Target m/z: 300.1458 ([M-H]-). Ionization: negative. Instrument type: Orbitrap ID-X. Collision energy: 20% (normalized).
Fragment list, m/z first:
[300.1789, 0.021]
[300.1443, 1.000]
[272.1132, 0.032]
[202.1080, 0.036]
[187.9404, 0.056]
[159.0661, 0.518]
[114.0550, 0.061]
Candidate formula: C15H19N5O2
Give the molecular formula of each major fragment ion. 272.1132 C13H14N5O2-, 202.1080 C10H12N5-, 159.0661 C8H7N4-, 114.0550 C5H8NO2-
Suggested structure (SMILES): O=C(NCCNc1cc(-n2cccc2)ncn1)C1CCCO1
